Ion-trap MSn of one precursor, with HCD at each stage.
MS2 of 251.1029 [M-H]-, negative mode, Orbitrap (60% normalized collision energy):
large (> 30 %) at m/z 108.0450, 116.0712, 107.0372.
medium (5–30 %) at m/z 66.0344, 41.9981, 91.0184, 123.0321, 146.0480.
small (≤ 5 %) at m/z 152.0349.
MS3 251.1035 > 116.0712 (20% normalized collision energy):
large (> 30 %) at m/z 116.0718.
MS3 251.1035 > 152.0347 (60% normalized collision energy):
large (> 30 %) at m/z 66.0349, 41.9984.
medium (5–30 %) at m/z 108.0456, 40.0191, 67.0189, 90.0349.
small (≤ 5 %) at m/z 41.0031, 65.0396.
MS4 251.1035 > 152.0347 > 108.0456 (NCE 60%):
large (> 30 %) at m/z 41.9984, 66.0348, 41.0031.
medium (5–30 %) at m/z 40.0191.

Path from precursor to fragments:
C12H15N2O4- -(C7H5NO2)-> C5H10NO2-
{"formula": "C12H16N2O4", "smiles": "CCCN(CC(=O)O)C(=O)c1ccc(C)[nH]c1=O", "name": "2-[1-(6-methyl-2-oxo-1,2-dihydropyridin-3-yl)-N-propylformamido]acetic acid"}
